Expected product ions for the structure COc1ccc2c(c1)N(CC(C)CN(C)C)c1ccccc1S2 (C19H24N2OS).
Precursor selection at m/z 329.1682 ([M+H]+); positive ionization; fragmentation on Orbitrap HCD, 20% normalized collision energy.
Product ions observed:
100.112 ... 1.000 C6H14N+; 329.168 ... 0.613 C19H25N2OS+; 58.065 ... 0.358 C3H8N+; 242.063 ... 0.054 C14H12NOS+; 284.110 ... 0.036 C17H18NOS+
